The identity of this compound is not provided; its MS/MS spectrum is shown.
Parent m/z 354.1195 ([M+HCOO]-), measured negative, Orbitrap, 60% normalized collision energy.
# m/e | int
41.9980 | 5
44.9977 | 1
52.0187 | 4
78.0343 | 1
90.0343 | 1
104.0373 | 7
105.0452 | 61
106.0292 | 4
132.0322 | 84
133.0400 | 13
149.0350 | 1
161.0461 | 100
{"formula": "C16H15N5O2", "smiles": "O=C(NCCc1ccccc1)Nc1ccc2[nH]nnc(=O)c2c1"}
